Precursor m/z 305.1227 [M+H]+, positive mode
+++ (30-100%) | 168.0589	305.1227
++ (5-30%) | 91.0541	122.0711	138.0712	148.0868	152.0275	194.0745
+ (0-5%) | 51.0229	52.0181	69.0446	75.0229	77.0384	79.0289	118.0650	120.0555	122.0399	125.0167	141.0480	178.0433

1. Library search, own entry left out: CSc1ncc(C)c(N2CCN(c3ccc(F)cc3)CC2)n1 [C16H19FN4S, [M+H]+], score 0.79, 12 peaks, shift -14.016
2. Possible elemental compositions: C7H21FN6O2S2 (+0.9 ppm), C15H17FN4S (-1.2 ppm), C9H16F4N4O3 (-1.4 ppm), C9H17ClN8O2 (-2.9 ppm), C14H21FO4S (+3.2 ppm); 20 CHNOPSFCl formulas within 5 ppm
3. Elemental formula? C15H17FN4S
4. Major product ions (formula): 194.0745 C9H12N3S+, 168.0589 C7H10N3S+, 138.0712 C8H9FN+
5. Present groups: aniline nitrogen; thioether; benzene ring; piperazine; pyrimidine; aryl fluoride
6. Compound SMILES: CSc1nccc(N2CCN(c3ccccc3F)CC2)n1
7. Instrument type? Orbitrap ID-X, MSn scans merged into one pseudo-MS2
8. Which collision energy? NCE 20/40/45/60 merged
